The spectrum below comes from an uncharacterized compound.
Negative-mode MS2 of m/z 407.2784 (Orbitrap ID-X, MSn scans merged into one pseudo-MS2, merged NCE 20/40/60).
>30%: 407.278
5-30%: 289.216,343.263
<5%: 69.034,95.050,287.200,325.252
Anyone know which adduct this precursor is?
[M-H]-
MONOISOTOPIC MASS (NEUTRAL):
408.2876
Which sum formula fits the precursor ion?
C24H39O5-
Neutral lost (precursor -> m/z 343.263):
CH4O3
Elemental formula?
C24H40O5
double_bond_equivalents:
5
Classify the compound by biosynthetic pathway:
Terpenoids / Steroids / Cholane steroids
In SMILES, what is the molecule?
CC(CCC(=O)O)C1CCC2C3C(O)CC4CC(O)CCC4(C)C3CC(O)C12C
Isolated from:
Homo sapiens, Caenorhabditis elegans
